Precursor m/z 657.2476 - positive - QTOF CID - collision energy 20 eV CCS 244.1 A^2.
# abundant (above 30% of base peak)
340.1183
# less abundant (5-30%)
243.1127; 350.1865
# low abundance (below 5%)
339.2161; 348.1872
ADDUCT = [2M+Na]+
FORMULA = C15H16FN5O2
FRAGMENTS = 340.1183 C15H16FN5NaO2+
SMILES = CN(C)C(=O)c1cn(C2CCN(c3ccccc3F)C2=O)nn1
NAME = 1-[1-(2-fluorophenyl)-2-oxopyrrolidin-3-yl]-N,N-dimethyl-1H-1,2,3-triazole-4-carboxamide
